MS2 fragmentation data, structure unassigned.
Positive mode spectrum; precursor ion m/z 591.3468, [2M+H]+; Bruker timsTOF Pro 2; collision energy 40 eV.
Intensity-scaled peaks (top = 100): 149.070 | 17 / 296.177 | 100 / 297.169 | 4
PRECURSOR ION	C36H43N6O2+
FRAGMENTS	296.177 C18H22N3O+, 149.070 C8H9N2O+
FORMULA	C18H21N3O
RDBE	10
GROUPS	urea; benzene ring; pyridine
SMILES	Cc1ccc(CNC(=O)NC2(C)Cc3ccccc3C2)cn1
